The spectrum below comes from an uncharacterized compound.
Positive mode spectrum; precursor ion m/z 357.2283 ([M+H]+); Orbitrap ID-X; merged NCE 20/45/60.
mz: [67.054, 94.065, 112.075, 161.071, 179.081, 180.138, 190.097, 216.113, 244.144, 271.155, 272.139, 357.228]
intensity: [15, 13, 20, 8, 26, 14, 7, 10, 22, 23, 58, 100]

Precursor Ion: C20H29N4O2+
Fragments: 272.139 C15H18N3O2+; 271.155 C15H19N4O+; 244.144 C14H18N3O+
Formula: C20H28N4O2
Class: Organoheterocyclic compounds > Furo2,3-dpyrimidines
Smiles: Cc1nc(N2CCCC(C(=O)NC3CCCC3)C2)c2c(C)c(C)oc2n1
Name: N-CYCLOPENTYL-1-{2,5,6-TRIMETHYLFURO[2,3-D]PYRIMIDIN-4-YL}PIPERIDINE-3-CARBOXAMIDE
